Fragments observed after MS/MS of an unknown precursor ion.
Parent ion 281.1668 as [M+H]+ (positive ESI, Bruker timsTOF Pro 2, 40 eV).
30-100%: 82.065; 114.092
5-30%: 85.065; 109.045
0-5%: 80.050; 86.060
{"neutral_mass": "280.1587", "precursor_ion": "C15H22FN2O2+", "fragments": "114.092 C6H12NO+, 109.045 C7H6F+, 82.065 C5H8N+", "diagnostic_ions": "109.045 = fluorobenzyl", "formula": "C15H21FN2O2", "rdbe": "6", "groups": "amide; methoxy; secondary amine; benzene ring; pyrrolidine; aryl fluoride", "smiles": "COCC1(C(=O)N(C)Cc2ccccc2F)CCCN1"}
